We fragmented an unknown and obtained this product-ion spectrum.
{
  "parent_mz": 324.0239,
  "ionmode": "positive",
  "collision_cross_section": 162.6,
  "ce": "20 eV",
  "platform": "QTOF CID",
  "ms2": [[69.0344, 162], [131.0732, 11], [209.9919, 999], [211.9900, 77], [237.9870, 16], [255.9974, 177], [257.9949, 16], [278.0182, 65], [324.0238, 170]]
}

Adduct [M+H]+ -> M = 324.0239 - 1.0073 = 323.0166 Da
Elemental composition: C14H14BrNO3, +2.8 ppm, RDBE 8.
Key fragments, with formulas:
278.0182 C13H13BrNO+, loss of formic acid (or H2O + CO) (CH2O2)
255.9974 C10H11BrNO2+, loss of C4H4O
209.9919 C9H9BrN+, loss of C5H6O3
69.0344 C4H5O+, loss of C10H10BrNO2
Here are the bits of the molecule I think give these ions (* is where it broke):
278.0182 *C1CCN(C(=O)C2CC2)c2ccc(Br)cc21
255.9974 *N1CCC(C(=O)O)c2cc(Br)ccc21
209.9919 *C1CCN(*)c2ccc(Br)cc21
69.0344 *C(=O)C1CC1
Structure: O=C(O)C1CCN(C(=O)C2CC2)c2ccc(Br)cc21 (C14H14BrNO3).
